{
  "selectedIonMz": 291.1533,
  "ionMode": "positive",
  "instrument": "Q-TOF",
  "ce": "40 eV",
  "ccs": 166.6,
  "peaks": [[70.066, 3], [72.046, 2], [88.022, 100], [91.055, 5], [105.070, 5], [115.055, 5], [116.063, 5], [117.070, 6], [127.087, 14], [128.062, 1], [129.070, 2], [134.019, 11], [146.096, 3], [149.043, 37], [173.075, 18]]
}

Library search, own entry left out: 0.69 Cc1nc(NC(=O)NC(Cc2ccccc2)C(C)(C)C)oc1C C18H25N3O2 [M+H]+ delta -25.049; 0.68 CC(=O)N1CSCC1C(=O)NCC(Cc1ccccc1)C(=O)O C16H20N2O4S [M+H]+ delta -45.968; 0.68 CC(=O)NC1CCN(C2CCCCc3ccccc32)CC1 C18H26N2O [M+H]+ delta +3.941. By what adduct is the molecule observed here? [M+H]+. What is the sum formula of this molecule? C16H22N2OS. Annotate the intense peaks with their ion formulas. 173.075 C7H13N2OS+, 149.043 C9H9S+, 134.019 C8H6S+, 127.087 C6H11N2O+, 88.022 C3H6NS+. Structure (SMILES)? CC1SCCN(CC(=O)NC2CC2)C1c1ccccc1.
